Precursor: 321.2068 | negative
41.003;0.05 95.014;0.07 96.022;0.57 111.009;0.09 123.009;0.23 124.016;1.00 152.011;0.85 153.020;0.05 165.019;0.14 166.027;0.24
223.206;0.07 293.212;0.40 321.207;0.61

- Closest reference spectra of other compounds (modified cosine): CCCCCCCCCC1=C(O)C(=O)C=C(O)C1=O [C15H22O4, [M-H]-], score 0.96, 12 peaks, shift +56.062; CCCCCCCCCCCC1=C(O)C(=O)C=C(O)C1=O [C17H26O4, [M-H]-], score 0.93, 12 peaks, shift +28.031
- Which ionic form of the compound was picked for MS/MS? [M-H]-
- State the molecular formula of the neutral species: C19H30O4
- Write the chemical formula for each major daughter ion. 293.212 C18H29O3-, 166.027 C8H6O4-, 152.011 C7H4O4-, 124.016 C6H4O3-, 96.022 C5H4O2-
- Any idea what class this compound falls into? Organic oxygen compounds / Organooxygen compounds
- Biosynthetic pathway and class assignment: Polyketides / Aromatic polyketides
- Which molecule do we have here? Rapanone
- Proposed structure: CCCCCCCCCCCCCC1=C(O)C(=O)C=C(O)C1=O
- Organism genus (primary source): Ardisia
- Which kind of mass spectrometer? Orbitrap ID-X
- Which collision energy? NCE 60%
